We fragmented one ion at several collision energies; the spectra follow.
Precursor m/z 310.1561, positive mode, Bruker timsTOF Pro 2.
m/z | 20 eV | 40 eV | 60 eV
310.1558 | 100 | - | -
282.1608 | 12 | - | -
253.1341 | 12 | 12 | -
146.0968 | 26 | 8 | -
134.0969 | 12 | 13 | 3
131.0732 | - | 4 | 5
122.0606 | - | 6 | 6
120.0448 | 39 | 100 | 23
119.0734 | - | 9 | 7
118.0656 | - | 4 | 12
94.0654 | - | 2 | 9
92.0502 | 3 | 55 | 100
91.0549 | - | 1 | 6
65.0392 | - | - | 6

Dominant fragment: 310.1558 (C18H20N3O2+) at low energy, 92.0502 (C6H6N+) at high energy.
Q: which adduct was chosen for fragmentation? [M+H]+. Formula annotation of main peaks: 282.1608 C17H20N3O+, 253.1341 C16H17N2O+, 146.0968 C10H12N+, 134.0969 C9H12N+, 120.0448 C7H6NO+, 118.0656 C8H8N+, 92.0502 C6H6N+. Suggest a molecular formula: C18H19N3O2. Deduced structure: Cc1ccc(N2CCN(C(=O)c3ccc(C)nc3)CC2=O)cc1.
